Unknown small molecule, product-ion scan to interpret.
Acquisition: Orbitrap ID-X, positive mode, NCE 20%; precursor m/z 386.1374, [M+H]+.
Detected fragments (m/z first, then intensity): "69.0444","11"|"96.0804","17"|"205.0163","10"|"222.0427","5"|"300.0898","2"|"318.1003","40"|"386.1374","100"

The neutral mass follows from [M+H]+ as 386.1374 - 1.0073 = 385.1301 Da.
Candidate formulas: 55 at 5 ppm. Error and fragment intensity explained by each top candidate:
C18H20N5O3P -0.7 ppm, 100%
C14H21Cl2N9 +1.1 ppm, 100%
C19H20ClN5O2 -1.1 ppm, 100%
Fragment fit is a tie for C19H20ClN5O2 and C14H21Cl2N9. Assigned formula C19H20ClN5O2 (-1.1 ppm, RDBE 12).
Here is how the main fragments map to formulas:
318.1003 C16H17ClN3O2+, loss of C3H4N2
222.0427 C10H9ClN3O+, loss of C9H12N2O
205.0163 C10H6ClN2O+, loss of C9H15N3O
96.0804 C6H10N+, loss of C13H11ClN4O2
69.0444 C3H5N2+, loss of C16H16ClN3O2
Assigned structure c1cc(-c2[nH]ncc2C(=O)NC2CC(Cn3ccnc3)CC2O)ccc1Cl; molecular formula C19H20ClN5O2.
